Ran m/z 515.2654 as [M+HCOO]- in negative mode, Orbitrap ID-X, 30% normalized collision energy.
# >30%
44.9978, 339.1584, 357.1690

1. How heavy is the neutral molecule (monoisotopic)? 470.2668
2. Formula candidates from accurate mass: C24H34F4N4O (+0.7 ppm), C28H38O6 (+0.8 ppm), C20H42N2O8S (+2.1 ppm), C16H33F3N10O3 (-3.7 ppm); 61 CHNOPSFCl formulas within 5 ppm
3. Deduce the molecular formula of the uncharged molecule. C28H38O6
4. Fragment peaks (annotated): 357.1690 C21H25O5-; 44.9978 CHO2-
5. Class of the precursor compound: Steroids and steroid derivatives / Hydroxysteroids
6. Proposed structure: CC12C=CC(=O)C=C1CCC1C2C(O)CC2(C)C1CC1OC(C3CCCCC3)OC12C(=O)CO
7. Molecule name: Desisobutyrylciclesonide
